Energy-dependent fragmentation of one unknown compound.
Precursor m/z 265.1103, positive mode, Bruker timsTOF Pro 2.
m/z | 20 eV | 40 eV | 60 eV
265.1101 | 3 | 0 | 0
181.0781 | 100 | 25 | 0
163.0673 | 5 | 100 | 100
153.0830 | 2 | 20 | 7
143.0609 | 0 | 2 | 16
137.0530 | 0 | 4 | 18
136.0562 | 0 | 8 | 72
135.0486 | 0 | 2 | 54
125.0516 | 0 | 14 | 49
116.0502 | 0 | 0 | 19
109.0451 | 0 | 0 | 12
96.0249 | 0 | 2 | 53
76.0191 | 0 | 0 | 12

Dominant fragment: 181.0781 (C9H10FN2O+) at low energy, 163.0673 (C9H8FN2+) at high energy.
ADDUCT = [M+H]+
FRAGMENTS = 181.0781 C9H10FN2O+, 163.0673 C9H8FN2+, 153.0830 C8H10FN2+, 143.0609 C9H7N2+, 137.0530 C7H6FN2+, 136.0562 C8H7FN+, 135.0486 C8H6FN+, 125.0516 C6H6FN2+
FORMULA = C12H13FN4O2
SMILES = Cc1noc(C2CC(O)CN2c2ncccc2F)n1
NAME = (3S,5R)-1-(3-fluoropyridin-2-yl)-5-(3-methyl-1,2,4-oxadiazol-5-yl)pyrrolidin-3-ol
